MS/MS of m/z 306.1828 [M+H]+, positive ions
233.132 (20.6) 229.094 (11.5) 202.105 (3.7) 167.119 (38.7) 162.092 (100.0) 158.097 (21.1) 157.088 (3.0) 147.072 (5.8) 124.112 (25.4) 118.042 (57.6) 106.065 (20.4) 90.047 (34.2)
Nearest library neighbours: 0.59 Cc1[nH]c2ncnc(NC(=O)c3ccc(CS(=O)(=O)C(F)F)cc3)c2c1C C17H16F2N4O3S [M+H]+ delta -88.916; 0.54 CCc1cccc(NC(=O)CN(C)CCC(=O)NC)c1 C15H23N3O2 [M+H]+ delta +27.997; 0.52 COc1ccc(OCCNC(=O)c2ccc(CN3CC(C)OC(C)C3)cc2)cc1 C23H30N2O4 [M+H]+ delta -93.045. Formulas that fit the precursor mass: C15H28ClNO3 (-0.8 ppm), C16H23N3O3 (+5.2 ppm), C11H24ClN7O (+8.0 ppm), C10H24N7O2P (+8.6 ppm); 16 CHNOPSFCl formulas within 10 ppm. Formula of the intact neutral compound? C16H23N3O3. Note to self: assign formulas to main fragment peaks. 162.092 C10H12NO+; 158.097 C11H12N+; 106.065 C7H8N+; 90.047 C7H6+. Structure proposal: COC1CC(C(N)=O)N(C(=O)c2ccc(CN(C)C)cc2)C1. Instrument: Bruker timsTOF Pro 2. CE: 40 eV. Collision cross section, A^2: 186.9.
